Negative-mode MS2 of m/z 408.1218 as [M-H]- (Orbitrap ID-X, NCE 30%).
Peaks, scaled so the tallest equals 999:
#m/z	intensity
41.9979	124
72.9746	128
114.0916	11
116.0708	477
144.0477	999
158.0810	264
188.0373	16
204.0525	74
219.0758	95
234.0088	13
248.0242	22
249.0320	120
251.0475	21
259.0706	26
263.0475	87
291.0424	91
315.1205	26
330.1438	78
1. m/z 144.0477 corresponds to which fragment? C6H10NOS-
2. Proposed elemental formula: C18H23N3O6S
3. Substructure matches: carboxylic acid, amide, methoxy, thioether, benzene ring, pyrimidine
4. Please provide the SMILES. C(NC(=O)CSCc1nc(=O)c2cc(OC)c(OC)cc2[nH]1)(C(=O)O)C(C)C
5. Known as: rac-(2S)-2-[[2-[(6,7-dimethoxy-4-oxo-3H-quinazolin-2-yl)methylsulfanyl]acetyl]amino]-3-methyl-butanoic acid
